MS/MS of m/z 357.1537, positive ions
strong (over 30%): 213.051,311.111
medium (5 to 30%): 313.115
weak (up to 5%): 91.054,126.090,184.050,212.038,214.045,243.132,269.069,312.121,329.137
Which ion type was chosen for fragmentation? [M+Na]+. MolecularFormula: C16H22N4O4. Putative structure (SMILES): CCOC(=O)c1c(C)nn2c(=O)cc(CN3CCOCC3C)[nH]c12. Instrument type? Bruker timsTOF Pro 2. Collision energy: 40 eV. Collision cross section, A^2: 193.2.
